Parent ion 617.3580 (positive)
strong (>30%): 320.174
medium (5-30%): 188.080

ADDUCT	[2M+Na]+
NEUTRAL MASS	297.1841
FORMULA	C18H23N3O
FRAGMENTS	320.174 C18H23N3NaO+, 188.080 C8H11N3NaO+
SMILES	Cc1ccc(C(C)N(C)C(=O)c2cn3c(n2)CCC3)c(C)c1
NAME	N-[1-(2,4-dimethylphenyl)ethyl]-N-methyl-5H,6H,7H-pyrrolo[1,2-a]imidazole-2-carboxamide
INSTRUMENT	Bruker timsTOF Pro 2
COLLISION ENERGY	20/40/60 eV combined
CCS	266.9
